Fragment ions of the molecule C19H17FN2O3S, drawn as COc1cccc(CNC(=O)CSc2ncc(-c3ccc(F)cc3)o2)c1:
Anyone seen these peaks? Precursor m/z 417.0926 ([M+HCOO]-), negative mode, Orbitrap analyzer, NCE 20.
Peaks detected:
TALL:
44.9977, 160.0397
MEDIUM:
371.0859
